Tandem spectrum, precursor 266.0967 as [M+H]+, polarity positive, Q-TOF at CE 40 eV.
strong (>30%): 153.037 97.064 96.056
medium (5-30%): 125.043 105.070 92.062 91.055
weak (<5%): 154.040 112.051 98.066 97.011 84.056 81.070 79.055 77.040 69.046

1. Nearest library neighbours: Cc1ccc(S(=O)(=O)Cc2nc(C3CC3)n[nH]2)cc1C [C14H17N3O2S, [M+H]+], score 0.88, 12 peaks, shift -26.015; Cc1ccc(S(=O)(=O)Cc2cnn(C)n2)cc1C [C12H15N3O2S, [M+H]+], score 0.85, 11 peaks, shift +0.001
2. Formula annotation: C12H15N3O2S
3. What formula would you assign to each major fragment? 153.037 C8H9OS+, 125.043 C7H9S+, 105.070 C8H9+, 96.056 C4H6N3+, 91.055 C7H7+
4. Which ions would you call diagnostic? 77.040 = phenyl
5. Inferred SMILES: Cc1ccc(S(=O)(=O)Cc2ncnn2C)cc1C
6. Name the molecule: 5-[(3,4-dimethylbenzenesulfonyl)methyl]-1-methyl-1H-1,2,4-triazole
